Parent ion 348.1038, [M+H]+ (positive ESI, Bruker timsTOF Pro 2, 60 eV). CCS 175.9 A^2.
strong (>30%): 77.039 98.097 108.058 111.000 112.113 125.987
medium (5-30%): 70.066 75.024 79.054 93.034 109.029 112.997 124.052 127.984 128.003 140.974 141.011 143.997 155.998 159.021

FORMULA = C15H22ClNO4S
GROUPS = methoxy; sulfonamide; benzene ring; piperidine; aryl chloride
SMILES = c1(OC)cc(Cl)c(OC)cc1S(=O)(=O)N1CC(C)CC(C)C1
